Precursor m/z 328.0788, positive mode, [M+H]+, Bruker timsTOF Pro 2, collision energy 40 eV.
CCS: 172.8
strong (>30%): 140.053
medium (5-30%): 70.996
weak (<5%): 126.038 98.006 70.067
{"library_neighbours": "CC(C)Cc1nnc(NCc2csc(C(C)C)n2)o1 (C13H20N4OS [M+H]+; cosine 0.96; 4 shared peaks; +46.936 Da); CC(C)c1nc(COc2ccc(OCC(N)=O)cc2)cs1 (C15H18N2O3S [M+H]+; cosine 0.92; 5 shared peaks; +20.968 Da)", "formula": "C13H17N3O3S2", "precursor_ion": "C13H18N3O3S2+", "smiles": "CC(C)c1nc(CS(=O)(=O)Cc2noc(C3CC3)n2)cs1"}
